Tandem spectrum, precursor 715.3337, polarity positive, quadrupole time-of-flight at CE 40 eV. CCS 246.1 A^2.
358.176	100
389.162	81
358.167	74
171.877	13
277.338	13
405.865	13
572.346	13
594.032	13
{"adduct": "[2M+H]+", "formula": "C18H23N5OS"}
